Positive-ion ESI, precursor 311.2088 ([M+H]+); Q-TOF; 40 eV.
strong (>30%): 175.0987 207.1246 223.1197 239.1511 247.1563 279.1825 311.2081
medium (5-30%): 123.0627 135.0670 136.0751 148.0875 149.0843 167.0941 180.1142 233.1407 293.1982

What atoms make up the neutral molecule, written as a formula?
C15H26N4O3
Structural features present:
alcohol, methoxy, aniline nitrogen, pyrrolidine, pyrimidine
Proposed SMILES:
CCC(CO)Nc1cc(N2CC(OC)CC2COC)ncn1
